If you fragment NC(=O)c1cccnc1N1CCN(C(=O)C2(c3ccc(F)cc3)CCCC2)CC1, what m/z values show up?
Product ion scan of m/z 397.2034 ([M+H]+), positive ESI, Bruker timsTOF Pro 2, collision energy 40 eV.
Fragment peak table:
- strong [above 30% of base peak]: 109.045 [C7H6F+] 163.093 [C11H12F+]
- medium [5-30%]: 190.099
- weak [below 5%]: 135.057 207.125
Collision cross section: 193.1
